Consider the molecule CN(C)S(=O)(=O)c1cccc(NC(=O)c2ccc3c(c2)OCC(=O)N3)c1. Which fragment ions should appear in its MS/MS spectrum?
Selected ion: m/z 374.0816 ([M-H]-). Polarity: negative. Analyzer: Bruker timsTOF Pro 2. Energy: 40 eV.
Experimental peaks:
MZ  RA
90.035  3
106.030  8
147.032  2
148.040  5
209.073  8
210.080  27
224.059  5
266.071  100
332.071  9
374.083  13
Ion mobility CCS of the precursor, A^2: 191.5
